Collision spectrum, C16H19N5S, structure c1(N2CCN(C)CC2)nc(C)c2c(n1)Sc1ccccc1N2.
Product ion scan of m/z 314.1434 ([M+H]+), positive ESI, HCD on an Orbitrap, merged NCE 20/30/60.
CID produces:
+++ (>30%) at m/z 257.0855 [C13H13N4S+]; 314.1436 [C16H20N5S+].
++ (5-30%) at m/z 173.0169 [C9H5N2S+]; 79.0212; 225.1138 [C13H13N4+]; 84.0807 [C5H10N+].
+ (<5%) at m/z 230.0628 [C11H10N4S+]; 135.0805; 148.0215; 58.0651 [C3H8N+]; 107.0854; 42.0339 [C2H4N+].
